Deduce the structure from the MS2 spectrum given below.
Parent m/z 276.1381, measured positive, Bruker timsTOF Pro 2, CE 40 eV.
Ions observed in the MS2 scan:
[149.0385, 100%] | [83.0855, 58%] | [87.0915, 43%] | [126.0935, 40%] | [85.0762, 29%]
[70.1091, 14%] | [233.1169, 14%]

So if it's [M+H]+, the molecule itself is 276.1381 - 1.0073 = 275.1308 Da.
Searched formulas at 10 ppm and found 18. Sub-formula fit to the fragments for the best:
C11H18F5NO -0.1 ppm, 53%
C19H17NO -0.7 ppm, 53%
C9H15F2N7O +0.8 ppm, 82%
C11H21N3O3S +1.7 ppm, 82%
No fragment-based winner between C11H21N3O3S and C9H15F2N7O; C11H21N3O3S is assigned (+1.7 ppm, RDBE 3).
MS2 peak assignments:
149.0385 C4H9N2O2S+, loss of C7H13NO
87.0915 C4H11N2+, loss of C7H11NO3S
85.0762 C4H9N2+, loss of C7H13NO3S
83.0855 C6H11+, loss of C5H11N3O3S
Solution: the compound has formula C11H21N3O3S and SMILES CC(C)(C(=O)N1CCN(S(N)(=O)=O)CC1)C1CC1.
Caveat: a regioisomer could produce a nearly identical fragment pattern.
